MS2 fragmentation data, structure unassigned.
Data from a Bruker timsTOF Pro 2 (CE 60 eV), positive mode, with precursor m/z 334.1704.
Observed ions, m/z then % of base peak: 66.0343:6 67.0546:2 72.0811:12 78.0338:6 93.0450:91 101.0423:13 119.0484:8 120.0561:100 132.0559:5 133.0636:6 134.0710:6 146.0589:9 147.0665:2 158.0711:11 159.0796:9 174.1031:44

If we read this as [M+H]+, the neutral should be 334.1704 - 1.0073 = 333.1631 Da.
How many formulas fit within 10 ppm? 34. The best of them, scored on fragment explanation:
C16H23N5OS +2.4 ppm, 100%
C18H21F2N3O -6.4 ppm, 96%
C18H24ClN3O +7.0 ppm, 96%
C17H24N3O2P +7.5 ppm, 96%
C13H19N9O2 -9.1 ppm, 96%
Fragment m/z 101.0423 (C5H9S+) is derivable from C16H23N5OS only; C13H19N9O2 lacks the atoms for it.
Scoring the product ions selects C16H23N5OS (mass error +2.4 ppm, RDBE 8).
Fragments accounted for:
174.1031 C10H12N3+, loss of C6H12N2OS
158.0711 C9H8N3+, loss of C7H16N2OS
134.0710 C7H8N3+, loss of C9H16N2OS
120.0561 C6H6N3+, loss of C10H18N2OS
101.0423 C5H9S+, loss of C11H15N5O
93.0450 C5H5N2+, loss of C11H19N3OS
78.0338 C5H4N+, loss of C11H20N4OS
72.0811 C4H10N+, loss of C12H14N4OS
66.0343 C4H4N+, loss of C12H20N4OS
The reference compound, CC(C)C(NC(=O)NC1CCCSC1)c1nnc2ccccn12, has the formula C16H23N5OS.
